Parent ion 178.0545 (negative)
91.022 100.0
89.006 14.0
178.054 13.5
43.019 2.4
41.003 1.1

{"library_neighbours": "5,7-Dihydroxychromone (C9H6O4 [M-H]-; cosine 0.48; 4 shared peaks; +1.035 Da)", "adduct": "[M-H]-", "candidate_formulas": "C4H7F2N5O (-0.5 ppm), C6H13NO3S (+0.9 ppm), C6H11ClFN3 (-4.3 ppm)", "formula": "C6H13NO3S", "fragments": "91.022 C3H7OS-; 89.006 C3H5OS-", "rdbe": "1", "class": "Amino acids, peptides, and analogues", "name": "Fudosteine", "smiles": "NC(CSCCCO)C(=O)O", "instrument": "Orbitrap ID-X, MSn scans merged into one pseudo-MS2", "collision_energy": "NCE 15/20/40/60 merged"}
